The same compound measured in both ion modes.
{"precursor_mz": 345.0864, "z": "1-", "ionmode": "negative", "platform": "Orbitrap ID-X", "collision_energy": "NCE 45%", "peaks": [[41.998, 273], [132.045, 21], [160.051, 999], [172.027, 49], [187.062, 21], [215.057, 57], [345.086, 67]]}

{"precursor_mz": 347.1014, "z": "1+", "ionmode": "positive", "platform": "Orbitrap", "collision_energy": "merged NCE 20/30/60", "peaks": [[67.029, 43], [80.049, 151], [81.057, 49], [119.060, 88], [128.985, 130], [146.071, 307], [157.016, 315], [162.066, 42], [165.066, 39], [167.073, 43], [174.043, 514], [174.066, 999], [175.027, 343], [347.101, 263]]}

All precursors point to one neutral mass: 346.0937 from 345.0864 as [M-H]-, 346.0941 from 347.1014 as [M+H]+.
formula: C15H15ClN6O2
fragments: from the [M-H]- precursor, 215.057 C10H7N4O2-; 172.027 C6H7ClN3O-; 41.998 CNO-
smiles: CCn1cc(Cl)c(C(=O)N2CCc3nc4cc[nH]n4c(=O)c3C2)n1
